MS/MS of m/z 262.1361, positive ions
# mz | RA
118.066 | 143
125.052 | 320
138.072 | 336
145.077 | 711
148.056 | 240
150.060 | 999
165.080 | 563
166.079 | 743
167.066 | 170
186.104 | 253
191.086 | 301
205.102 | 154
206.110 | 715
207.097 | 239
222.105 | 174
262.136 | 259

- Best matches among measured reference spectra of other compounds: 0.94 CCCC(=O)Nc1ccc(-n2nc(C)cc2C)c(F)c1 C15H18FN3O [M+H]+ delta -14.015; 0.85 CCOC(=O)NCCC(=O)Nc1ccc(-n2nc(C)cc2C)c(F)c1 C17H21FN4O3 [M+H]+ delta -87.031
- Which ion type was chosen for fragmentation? [M+H]+
- Neutral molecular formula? C14H16FN3O
- Fragment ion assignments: 206.110 C11H13FN3+, 148.056 C9H7FN+, 138.072 C8H9FN+, 118.066 C8H8N+
- Functional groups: amide; benzene ring; pyrazole; aryl fluoride
- Candidate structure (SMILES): CCC(=O)Nc1ccc(-n2nc(C)cc2C)c(F)c1
- Instrument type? Bruker timsTOF Pro 2
- CE: 40 eV
- Collision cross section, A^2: 162.6
